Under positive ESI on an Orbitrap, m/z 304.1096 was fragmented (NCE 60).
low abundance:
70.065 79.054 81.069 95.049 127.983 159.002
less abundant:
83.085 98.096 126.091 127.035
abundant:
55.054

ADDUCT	[M+H]+
FORMULA	C17H18ClNO2
SMILES	O=C(Oc1ccc2ccccc2c1Cl)N1CCCCCC1
NAME	1-chloro-2-naphthyl 1-azepanecarboxylate
